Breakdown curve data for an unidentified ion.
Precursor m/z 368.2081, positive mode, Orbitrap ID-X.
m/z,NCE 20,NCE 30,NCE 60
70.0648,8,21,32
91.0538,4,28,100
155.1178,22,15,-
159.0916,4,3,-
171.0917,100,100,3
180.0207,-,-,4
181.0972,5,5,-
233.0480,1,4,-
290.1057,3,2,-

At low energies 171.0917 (C11H11N2+) dominates the spectrum; 91.0538 (C7H7+) does so at high energies.
Q: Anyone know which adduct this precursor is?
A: [M+H]+
Q: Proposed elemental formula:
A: C20H25N5O2
Q: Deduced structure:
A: O=C(NC1CC1)C1CCCN1C(=O)NCc1cnn(Cc2ccccc2)c1
